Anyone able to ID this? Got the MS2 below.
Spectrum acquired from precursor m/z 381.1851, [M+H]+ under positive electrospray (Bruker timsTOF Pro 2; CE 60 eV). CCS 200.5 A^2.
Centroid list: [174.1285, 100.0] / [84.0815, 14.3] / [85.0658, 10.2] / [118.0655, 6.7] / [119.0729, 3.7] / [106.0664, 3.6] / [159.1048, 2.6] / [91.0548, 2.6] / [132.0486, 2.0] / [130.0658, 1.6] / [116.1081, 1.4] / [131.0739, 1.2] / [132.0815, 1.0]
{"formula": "C19H28N2O4S", "smiles": "COC1CC(N(C)C(=O)Cc2ccc(S(=O)(=O)N3CCCCC3)cc2)C1", "name": "N-methyl-2-[4-(piperidine-1-sulfonyl)phenyl]-N-[(1s,3s)-3-methoxycyclobutyl]acetamide"}
